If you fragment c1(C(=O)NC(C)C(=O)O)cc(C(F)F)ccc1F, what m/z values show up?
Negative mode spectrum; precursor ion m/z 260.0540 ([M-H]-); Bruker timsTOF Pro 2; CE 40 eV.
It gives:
85.009 / 42, 105.015 / 241, 107.031 / 176, 125.021 / 1000, 127.037 / 152, 128.050 / 36, 141.022 / 275, 145.027 / 349, 156.046 / 533, 161.028 / 289, 176.051 / 151, 181.034 / 44
CCS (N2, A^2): 157.9
